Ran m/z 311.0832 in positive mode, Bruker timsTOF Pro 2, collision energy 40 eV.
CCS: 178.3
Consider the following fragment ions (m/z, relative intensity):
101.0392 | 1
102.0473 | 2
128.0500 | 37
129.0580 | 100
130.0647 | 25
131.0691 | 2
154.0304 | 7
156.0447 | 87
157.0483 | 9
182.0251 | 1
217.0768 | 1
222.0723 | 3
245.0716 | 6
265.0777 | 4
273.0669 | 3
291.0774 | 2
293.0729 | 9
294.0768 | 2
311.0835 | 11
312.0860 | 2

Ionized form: [M+H]+
Best-fit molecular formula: C17H11FN2O3
Please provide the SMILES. O=C(O)c1ccc(F)c(NC(=O)c2ccc3ncccc3c2)c1
